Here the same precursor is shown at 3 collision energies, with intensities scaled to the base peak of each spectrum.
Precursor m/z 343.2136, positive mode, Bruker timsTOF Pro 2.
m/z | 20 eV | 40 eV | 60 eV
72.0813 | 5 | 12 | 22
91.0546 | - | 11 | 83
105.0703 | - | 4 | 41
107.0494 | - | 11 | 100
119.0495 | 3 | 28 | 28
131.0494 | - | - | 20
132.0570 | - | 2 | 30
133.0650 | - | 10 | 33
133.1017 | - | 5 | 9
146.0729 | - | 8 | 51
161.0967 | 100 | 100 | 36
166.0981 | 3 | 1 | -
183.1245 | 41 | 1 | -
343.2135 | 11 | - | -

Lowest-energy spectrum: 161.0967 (C11H13O+) on top. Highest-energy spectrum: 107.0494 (C7H7O+) on top.
adduct: [M+H]+
fragments: 183.1245 C8H15N4O+, 161.0967 C11H13O+, 146.0729 C8H8N3+, 133.0650 C9H9O+, 132.0570 C7H6N3+, 131.0494 C9H7O+, 119.0495 C8H7O+, 107.0494 C7H7O+
formula: C19H26N4O2
smiles: CN(C)CCn1ccc(C(=O)NC2CC(C)(C)Oc3ccccc32)n1
